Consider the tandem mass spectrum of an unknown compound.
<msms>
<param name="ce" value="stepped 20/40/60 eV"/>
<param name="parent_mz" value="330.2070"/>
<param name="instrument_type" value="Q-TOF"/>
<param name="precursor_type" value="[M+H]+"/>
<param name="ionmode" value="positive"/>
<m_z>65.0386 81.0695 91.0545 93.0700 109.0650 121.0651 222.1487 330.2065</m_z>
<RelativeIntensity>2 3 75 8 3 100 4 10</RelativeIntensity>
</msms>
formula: C20H27NO3
smiles: COc1ccccc1CN(CC1CCCO1)C(=O)C1C2CCCC21
